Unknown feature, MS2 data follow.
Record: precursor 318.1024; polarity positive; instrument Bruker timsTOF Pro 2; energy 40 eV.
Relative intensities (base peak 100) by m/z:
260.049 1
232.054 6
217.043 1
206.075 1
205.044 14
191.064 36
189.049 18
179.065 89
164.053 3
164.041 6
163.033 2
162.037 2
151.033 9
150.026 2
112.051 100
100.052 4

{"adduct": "[M+H]+", "formula": "C14H15N5O2S", "smiles": "c12ccc(CC)cc1sc(NC(=O)Cn1ncn(C)c1=O)n2"}
